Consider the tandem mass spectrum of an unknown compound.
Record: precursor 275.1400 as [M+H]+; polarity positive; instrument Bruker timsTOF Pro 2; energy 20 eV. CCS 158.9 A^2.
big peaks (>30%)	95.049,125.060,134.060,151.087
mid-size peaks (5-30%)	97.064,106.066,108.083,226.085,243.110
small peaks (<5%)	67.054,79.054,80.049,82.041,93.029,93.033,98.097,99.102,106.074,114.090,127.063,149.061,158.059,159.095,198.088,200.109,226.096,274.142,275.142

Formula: C15H18N2O3
Smiles: COCC(NC(=O)c1cccn1C1CC1)c1ccco1
